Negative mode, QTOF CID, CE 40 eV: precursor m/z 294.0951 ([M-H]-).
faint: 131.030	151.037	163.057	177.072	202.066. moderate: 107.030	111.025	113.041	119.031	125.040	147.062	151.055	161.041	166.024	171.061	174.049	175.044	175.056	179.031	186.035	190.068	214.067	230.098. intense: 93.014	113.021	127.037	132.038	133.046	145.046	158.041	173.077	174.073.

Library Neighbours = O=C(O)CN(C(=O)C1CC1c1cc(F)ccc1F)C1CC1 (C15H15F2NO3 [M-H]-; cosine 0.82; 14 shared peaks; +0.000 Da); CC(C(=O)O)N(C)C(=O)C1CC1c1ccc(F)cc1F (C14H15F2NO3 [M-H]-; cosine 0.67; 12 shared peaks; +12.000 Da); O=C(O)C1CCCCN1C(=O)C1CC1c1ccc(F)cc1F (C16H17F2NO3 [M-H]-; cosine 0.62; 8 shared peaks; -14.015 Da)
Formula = C15H15F2NO3
Smiles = O=C(O)CN(C(=O)C1CC1c1ccc(F)cc1F)C1CC1
Name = 2-{N-cyclopropyl-1-[2-(2,4-difluorophenyl)cyclopropyl]formamido}acetic acid
